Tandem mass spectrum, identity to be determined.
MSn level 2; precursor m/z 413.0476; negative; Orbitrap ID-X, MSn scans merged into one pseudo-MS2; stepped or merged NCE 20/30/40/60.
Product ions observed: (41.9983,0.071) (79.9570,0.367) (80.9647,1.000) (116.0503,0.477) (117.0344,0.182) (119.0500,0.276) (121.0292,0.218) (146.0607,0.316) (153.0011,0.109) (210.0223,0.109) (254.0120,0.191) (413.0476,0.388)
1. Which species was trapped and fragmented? [M-H]-
2. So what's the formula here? C16H18N2O7S2
3. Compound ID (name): Sulbenicillin
4. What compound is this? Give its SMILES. CC1(C)SC2C(NC(=O)C(c3ccccc3)S(=O)(=O)O)C(=O)N2C1C(=O)O
